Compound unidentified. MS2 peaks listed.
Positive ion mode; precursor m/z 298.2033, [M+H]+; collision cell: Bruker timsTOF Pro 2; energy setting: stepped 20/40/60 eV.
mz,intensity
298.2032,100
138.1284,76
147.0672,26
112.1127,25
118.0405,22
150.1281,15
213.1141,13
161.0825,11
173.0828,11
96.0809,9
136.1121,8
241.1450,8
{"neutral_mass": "297.1953", "precursor_ion": "C17H24N5+", "fragments": "150.1281 C10H16N+, 147.0672 C7H7N4+, 138.1284 C9H16N+, 118.0405 C6H4N3+, 112.1127 C7H14N+", "formula": "C17H23N5", "rdbe": "9", "name": "2-amino-6-(1-cyclopropyl-decahydro-1,6-naphthyridin-6-yl)pyridine-3-carbonitrile", "smiles": "Nc1nc(N2CCC3C(CCCN3C3CC3)C2)ccc1C#N"}
